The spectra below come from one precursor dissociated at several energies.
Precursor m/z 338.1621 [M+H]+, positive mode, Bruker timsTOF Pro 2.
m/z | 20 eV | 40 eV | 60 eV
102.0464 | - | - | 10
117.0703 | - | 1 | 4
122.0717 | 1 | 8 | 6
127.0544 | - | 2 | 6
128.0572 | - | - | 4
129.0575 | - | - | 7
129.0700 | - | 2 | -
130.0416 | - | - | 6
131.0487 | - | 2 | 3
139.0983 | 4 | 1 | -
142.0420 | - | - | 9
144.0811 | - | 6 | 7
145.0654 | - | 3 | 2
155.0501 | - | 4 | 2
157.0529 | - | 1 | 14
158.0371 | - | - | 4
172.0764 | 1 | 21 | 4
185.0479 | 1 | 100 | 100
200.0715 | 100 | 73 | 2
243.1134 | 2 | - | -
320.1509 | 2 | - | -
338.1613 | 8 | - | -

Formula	C18H19N5O2
Smiles	COc1ccccc1-c1c[nH]cc1C(=O)NCCNc1ncccn1
